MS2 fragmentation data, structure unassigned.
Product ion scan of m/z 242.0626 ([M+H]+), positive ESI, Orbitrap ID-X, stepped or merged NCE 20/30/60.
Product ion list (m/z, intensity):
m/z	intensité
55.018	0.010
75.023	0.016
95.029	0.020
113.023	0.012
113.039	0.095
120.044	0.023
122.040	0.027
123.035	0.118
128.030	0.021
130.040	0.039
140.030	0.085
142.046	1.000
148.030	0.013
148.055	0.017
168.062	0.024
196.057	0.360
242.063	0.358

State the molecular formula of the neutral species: C11H9F2NO3
Which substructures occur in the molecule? carboxylic acid, lactam, benzene ring, aryl fluoride
Proposed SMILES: O=C(O)C1CC(=O)N(c2c(F)cccc2F)C1
